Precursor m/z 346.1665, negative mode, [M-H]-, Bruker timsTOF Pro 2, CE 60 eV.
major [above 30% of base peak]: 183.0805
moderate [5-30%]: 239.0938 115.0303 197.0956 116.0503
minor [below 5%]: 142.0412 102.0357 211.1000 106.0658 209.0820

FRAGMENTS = 239.0938 C13H11N4O-, 116.0503 C8H6N-, 115.0303 C7H3N2-
FORMULA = C20H21N5O
RDBE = 13
GROUPS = amide, benzene ring, pyrrolidine
SMILES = O=C(c1ccc(-c2nc(C3CC3)n[nH]2)cc1)N1CCCC1c1ccc[nH]1
